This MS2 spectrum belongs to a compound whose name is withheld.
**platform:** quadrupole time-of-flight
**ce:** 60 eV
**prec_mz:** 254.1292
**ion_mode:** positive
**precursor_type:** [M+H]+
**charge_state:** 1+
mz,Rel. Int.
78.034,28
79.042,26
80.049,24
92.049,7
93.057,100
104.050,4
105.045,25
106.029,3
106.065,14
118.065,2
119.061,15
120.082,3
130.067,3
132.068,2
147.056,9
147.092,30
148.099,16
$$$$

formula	C15H15N3O
smiles	O=C(c1ccccn1)N1CCCC1c1ccncc1
name	4-[1-(pyridine-2-carbonyl)pyrrolidin-2-yl]pyridine
